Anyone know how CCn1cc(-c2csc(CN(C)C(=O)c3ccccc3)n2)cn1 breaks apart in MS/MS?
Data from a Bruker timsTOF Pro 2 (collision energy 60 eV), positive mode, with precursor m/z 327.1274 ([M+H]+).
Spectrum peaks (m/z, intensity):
strong (30-100%)	152.041 124.010 [C5H4N2S+] 77.040 [C6H5+] 105.034 [C7H5O+]
medium (5-30%)	137.018 [C6H5N2S+] 96.999 [C4H3NS+] 110.007 [C5H4NS+]
weak (0-5%)	93.046 [C5H5N2+] 123.002 [C5H3N2S+] 151.033
CCS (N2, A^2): 180.0
